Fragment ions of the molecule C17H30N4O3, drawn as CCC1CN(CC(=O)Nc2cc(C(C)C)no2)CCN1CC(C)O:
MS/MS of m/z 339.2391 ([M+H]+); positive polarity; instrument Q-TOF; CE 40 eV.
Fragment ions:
(185.1656,100); (156.1264,90); (102.0914,42); (111.0920,37); (84.0807,28); (100.0760,26); (68.0131,26); (86.0963,23)
Collision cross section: 191.3
